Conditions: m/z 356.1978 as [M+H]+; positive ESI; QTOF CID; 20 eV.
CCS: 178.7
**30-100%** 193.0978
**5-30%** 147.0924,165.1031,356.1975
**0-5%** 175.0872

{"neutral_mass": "355.1896", "formula": "C20H25N3O3", "fragments": "193.0978 C10H13N2O2+, 165.1031 C9H13N2O+, 147.0924 C9H11N2+", "rdbe": "10", "smiles": "c1ccc2c(c1)CN(C(=O)c1cn(C)nc1C1CCOCC1)C(C)CO2"}
